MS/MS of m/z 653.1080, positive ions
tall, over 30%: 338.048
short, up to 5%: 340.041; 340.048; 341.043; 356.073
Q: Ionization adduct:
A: [2M+Na]+
Q: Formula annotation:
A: C13H17NO4S2
Q: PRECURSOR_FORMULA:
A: C26H34N2NaO8S4+
Q: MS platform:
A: Bruker timsTOF Pro 2
Q: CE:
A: 20 eV
Q: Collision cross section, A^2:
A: 250.7
